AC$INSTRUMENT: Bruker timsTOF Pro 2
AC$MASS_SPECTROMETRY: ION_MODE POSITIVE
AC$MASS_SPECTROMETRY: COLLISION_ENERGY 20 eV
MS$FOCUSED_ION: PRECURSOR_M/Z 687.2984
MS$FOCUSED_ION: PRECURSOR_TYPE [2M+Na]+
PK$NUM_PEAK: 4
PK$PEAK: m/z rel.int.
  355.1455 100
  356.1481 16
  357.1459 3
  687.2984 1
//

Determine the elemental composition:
C18H24N2O2S
Degrees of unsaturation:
8
